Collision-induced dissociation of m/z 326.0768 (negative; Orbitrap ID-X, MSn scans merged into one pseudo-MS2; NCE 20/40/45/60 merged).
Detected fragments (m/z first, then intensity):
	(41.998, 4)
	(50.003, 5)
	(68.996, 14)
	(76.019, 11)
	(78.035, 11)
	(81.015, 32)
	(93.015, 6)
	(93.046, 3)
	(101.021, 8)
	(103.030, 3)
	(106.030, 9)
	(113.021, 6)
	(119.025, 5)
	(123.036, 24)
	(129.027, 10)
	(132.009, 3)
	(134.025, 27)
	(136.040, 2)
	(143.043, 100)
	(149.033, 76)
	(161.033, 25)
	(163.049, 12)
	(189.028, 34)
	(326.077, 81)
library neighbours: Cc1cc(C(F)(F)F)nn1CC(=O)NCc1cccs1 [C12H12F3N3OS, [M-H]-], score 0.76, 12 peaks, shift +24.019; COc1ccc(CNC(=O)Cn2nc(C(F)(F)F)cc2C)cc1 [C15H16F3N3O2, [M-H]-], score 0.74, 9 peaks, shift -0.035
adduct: [M-H]-
neutral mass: 327.0831
formula: C14H12F3N3O3
smiles: Cc1cc(C(F)(F)F)nn1CC(=O)Nc1ccc2c(c1)OCO2
